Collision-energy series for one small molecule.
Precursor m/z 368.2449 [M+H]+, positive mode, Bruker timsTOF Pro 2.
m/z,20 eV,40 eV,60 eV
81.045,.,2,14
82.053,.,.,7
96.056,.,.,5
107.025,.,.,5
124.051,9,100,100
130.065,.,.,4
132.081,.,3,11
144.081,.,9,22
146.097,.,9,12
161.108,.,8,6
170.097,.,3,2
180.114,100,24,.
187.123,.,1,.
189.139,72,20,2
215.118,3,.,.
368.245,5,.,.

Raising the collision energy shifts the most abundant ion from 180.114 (C9H14N3O+) to 124.051 (C5H6N3O+).
fragments: 189.139 C12H17N2+, 180.114 C9H14N3O+, 146.097 C10H12N+, 144.081 C10H10N+, 132.081 C9H10N+, 124.051 C5H6N3O+, 81.045 C4H5N2+
formula: C21H29N5O
smiles: CCC(C)n1ncc(NC(=O)N2CCCN3c4ccccc4CC3C2)c1C
